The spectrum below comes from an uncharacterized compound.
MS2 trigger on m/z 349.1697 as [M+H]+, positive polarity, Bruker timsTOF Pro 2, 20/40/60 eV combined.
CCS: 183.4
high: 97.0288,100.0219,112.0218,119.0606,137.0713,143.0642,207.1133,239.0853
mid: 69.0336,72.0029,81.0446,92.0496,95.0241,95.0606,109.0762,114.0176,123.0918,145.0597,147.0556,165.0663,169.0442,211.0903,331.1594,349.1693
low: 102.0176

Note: [M+H]+ assumed; M = 349.1697 - 1.0073 = 348.1624 Da.
57 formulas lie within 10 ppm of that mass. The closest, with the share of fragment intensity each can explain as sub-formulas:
C17H24N4O2S +1.2 ppm, 98%
C14H25FN4O3S -2.1 ppm, 97%
C15H29N2O3PS -3.5 ppm, 95%
C12H25ClN8S +3.7 ppm, 77%
C10H21FN10OS +5.7 ppm, 77%
Equal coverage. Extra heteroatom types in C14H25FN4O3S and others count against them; C17H24N4O2S stands (+1.2 ppm, RDBE 8).
Formulas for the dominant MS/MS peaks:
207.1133 C11H15N2O2+, loss of C6H10N2S
143.0642 C6H11N2S+, loss of C11H14N2O2
112.0218 C5H6NS+, loss of C12H19N3O2
100.0219 C4H6NS+, loss of C13H19N3O2
97.0288 C5H5O2+, loss of C12H20N4S
Substructures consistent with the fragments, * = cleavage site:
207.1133 *C(=O)C1CCOC1c1cnn(C(C)C)c1
143.0642 *N(C)Cc1nc(C)cs1
112.0218 *Cc1nc(C)cs1
100.0219 *c1nc(C)cs1
Pretty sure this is O1CCC(C(=O)N(C)Cc2nc(C)cs2)C1c1cnn(C(C)C)c1 - formula checks out as C17H24N4O2S.
